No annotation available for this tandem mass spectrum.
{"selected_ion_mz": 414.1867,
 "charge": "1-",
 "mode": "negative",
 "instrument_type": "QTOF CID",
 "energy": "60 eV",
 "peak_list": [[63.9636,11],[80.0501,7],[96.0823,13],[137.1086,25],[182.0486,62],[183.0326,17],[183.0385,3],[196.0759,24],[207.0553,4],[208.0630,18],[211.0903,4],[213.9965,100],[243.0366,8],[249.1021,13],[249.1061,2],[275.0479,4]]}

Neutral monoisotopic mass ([M-H]-): 414.1867 + 1.0073 = 415.1940 Da
Candidates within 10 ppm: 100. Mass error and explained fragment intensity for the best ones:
C22H27ClFN5 +0.2 ppm, 94%
C17H32F3N3OS2 +0.2 ppm, 78%
C20H23F2N7O +1.8 ppm, 64%
C22H29N3O3S +2.4 ppm, 99%
C19H28ClF2N5O -2.6 ppm, 74%
The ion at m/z 63.9636 discriminates the candidates: C22H29N3O3S gives O2S-, while C22H27ClFN5 offers no subformula.
Going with C22H29N3O3S here - most fragments fit it, +2.4 ppm off, RDBE 10.
Peak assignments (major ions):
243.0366 C13H9NO2S-, loss of C9H19N2O
213.9965 C11H4NO2S-, loss of C11H24N2O
137.1086 C8H13N2-, loss of C14H15NO3S
96.0823 C6H10N-, loss of C16H18N2O3S
63.9636 O2S-, loss of C22H28N3O
Q: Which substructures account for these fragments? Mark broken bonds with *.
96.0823 *C(C)(C)NC(*)(C)C
Taken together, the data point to CCN1C(=O)c2cccc3c(S(=O)(=O)NC4CC(C)(C)NC(C)(C)C4)ccc1c23 (C22H29N3O3S).
Some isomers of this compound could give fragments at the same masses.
